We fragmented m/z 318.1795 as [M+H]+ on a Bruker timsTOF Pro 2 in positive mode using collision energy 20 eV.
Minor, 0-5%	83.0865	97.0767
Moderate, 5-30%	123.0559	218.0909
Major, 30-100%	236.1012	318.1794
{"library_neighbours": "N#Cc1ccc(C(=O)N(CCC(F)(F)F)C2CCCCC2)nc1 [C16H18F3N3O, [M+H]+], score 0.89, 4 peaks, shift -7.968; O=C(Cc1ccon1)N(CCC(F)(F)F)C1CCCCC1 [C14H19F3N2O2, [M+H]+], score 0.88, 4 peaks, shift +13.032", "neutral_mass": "317.1715", "formula": "C15H22F3N3O", "fragments": "236.1012 C9H13F3N3O+; 218.0909 C9H11F3N3+; 123.0559 C6H7N2O+", "groups": "amide; pyrazole; trifluoromethyl", "smiles": "CCn1cc(C(=O)N(CCC(F)(F)F)C2CCCCC2)cn1"}
